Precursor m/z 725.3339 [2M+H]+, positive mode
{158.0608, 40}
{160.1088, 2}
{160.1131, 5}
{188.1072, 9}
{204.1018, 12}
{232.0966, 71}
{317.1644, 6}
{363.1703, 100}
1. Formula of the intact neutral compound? C22H22N2O3
2. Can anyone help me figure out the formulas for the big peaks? 363.1703 C22H23N2O3+, 317.1644 C21H21N2O+, 232.0966 C13H14NO3+, 204.1018 C12H14NO2+, 188.1072 C12H14NO+, 160.1131 C11H14N+, 158.0608 C10H8NO+
3. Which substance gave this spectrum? 1-(1-methyl-1H-indole-2-carbonyl)-4-phenylpiperidine-4-carboxylic acid
4. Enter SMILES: Cn1c(C(=O)N2CCC(C(=O)O)(c3ccccc3)CC2)cc2ccccc21
5. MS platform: Bruker timsTOF Pro 2
6. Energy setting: 40 eV
7. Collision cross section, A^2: 268.3
